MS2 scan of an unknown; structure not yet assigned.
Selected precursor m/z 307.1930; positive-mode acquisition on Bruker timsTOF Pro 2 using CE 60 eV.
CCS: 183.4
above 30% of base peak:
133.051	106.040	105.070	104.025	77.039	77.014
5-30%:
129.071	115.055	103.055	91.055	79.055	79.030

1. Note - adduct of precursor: [M+H]+
2. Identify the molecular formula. C19H22N4
3. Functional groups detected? aniline nitrogen; nitrile; benzene ring; piperidine
4. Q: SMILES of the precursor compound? Cc1ccc(CCC2CCN(c3cnc(C#N)cn3)CC2)cc1
5. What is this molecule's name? 5-{4-[2-(4-methylphenyl)ethyl]piperidin-1-yl}pyrazine-2-carbonitrile
